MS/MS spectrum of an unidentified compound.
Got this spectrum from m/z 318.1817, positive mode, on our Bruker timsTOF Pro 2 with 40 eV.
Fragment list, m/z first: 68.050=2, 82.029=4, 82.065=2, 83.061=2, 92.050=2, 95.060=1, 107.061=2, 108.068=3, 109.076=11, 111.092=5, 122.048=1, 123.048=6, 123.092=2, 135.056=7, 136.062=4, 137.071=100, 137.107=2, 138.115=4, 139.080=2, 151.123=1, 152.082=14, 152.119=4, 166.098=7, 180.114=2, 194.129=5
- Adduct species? [M+H]+
- Elemental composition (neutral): C17H23N3O3
- Write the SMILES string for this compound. CCc1c(C(=O)NCC(C)Oc2ccc(OC)cc2)cnn1C
